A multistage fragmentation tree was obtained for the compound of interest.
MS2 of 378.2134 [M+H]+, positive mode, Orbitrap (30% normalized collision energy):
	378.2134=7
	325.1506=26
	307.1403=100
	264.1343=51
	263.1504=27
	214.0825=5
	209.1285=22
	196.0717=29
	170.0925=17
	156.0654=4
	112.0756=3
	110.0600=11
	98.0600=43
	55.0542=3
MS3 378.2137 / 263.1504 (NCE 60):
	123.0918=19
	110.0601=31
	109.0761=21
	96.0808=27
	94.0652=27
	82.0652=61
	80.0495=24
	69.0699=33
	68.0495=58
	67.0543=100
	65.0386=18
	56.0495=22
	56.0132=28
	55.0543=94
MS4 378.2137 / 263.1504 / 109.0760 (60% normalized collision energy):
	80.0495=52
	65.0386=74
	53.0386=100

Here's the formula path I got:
C18H28N5O4+, minus C5H9NO2 gives C13H19N4O2+, minus C7H10N2O2 gives C6H9N2+
Formula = C18H27N5O4
Smiles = O=C(C1CCN(C(=O)N2CCCC2)CC1)N1CCC(c2n[nH]c(=O)o2)CC1
